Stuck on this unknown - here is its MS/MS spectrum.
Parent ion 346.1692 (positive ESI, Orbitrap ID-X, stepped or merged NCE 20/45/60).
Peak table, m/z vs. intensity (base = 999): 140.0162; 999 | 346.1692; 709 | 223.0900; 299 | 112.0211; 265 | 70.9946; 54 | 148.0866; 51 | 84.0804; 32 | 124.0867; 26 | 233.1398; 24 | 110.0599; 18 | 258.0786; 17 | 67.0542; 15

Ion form [M+H]+; neutral M computed as 346.1692 - 1.0073 = 345.1619.
Q: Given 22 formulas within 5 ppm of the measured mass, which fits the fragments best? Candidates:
C17H23N5OS -1.2 ppm, 99%
C9H25ClFN9S -2.0 ppm, 24%
C16H27NO5S +2.7 ppm, 78%
C14H24FN5O2S -4.5 ppm, 99%
Tie-break: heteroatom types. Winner C17H23N5OS (-1.2 ppm, RDBE 9); runner-up C14H24FN5O2S needs more element kinds.
Fragment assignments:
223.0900 C11H15N2OS+, loss of C6H9N3
148.0866 C8H10N3+, loss of C9H14N2OS
140.0162 C6H6NOS+, loss of C11H18N4
112.0211 C5H6NS+, loss of C12H18N4O
84.0804 C5H10N+, loss of C12H14N4OS; tetrahydropyridinium (piperidine type)
Fragment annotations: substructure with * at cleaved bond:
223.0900 *C1CCCN(C(=O)c2sc(C)nc2C)C1
140.0162 *C(=O)c1sc(C)nc1C
112.0211 *c1sc(C)nc1C
84.0804 *C1CCCN(*)C1
Top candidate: N-[1-(2,4-dimethyl-1,3-thiazole-5-carbonyl)piperidin-3-yl]-N,5-dimethylpyrimidin-2-amine, C17H23N5OS, SMILES Cc1cnc(N(C)C2CCCN(C(=O)c3sc(C)nc3C)C2)nc1
